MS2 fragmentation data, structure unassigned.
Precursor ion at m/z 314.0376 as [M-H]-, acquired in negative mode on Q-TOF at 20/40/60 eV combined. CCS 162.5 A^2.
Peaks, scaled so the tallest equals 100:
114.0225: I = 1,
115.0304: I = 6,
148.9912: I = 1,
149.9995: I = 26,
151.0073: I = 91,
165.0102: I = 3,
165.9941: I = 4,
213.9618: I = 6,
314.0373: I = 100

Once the [M-H]- adduct is accounted for, M = 314.0376 + 1.0073 = 315.0449 Da.
Mass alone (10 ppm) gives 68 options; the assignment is C12H14ClN3O3S, error +1.4 ppm, RDBE 7.
MS2 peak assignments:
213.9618 C7H3ClN2O2S-, loss of C5H10NO
151.0073 C7H4ClN2-, loss of C5H9NO3S
115.0304 C7H3N2-, loss of C5H10ClNO3S
Matched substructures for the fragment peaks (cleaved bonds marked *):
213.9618 *S(=O)(=O)c1c[nH]c2ncc(Cl)cc12
151.0073 *c1c[nH]c2ncc(Cl)cc12
115.0304 *c1cnc2[nH]cc(*)c2c1
Output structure C=CC(COC)NS(=O)(=O)c1c[nH]c2ncc(Cl)cc12, formula C12H14ClN3O3S.
